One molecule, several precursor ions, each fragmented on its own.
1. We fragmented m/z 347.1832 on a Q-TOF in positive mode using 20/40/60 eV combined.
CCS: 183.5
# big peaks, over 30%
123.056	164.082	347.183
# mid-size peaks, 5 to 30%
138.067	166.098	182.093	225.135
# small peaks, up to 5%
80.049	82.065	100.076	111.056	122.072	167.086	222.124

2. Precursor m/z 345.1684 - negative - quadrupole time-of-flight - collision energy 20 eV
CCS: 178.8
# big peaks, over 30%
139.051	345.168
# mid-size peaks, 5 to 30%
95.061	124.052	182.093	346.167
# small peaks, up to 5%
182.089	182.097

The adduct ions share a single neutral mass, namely 346.1759 from 347.1832 as [M+H]+; 346.1757 from 345.1684 as [M-H]-.
Question: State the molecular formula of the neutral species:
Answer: C16H22N6O3
Question: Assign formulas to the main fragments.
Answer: from the [M+H]+ precursor, 225.135 C10H17N4O2+; 182.093 C8H12N3O2+; 164.082 C8H10N3O+; 138.067 C6H8N3O+; 123.056 C6H7N2O+
Question: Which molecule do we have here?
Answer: 3-({[4-(3-ethyl-1H-pyrazole-5-carbonyl)morpholin-2-yl]methyl}amino)-1-methyl-1,2-dihydropyrazin-2-one
Question: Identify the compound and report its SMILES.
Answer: CCc1cc(C(=O)N2CCOC(CNc3nccn(C)c3=O)C2)[nH]n1
